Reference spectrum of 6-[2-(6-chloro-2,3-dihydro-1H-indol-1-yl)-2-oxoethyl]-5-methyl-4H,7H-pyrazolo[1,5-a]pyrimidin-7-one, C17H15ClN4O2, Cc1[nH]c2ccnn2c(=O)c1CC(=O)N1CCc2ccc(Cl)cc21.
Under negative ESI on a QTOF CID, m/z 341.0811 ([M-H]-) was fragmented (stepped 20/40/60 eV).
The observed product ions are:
106.042 2 C5H4N3-
132.045 11 C8H6NO-
152.029 6 C8H7ClN-
160.052 61 C8H6N3O-
188.047 100 C9H6N3O2-
341.083 63 C17H14ClN4O2-
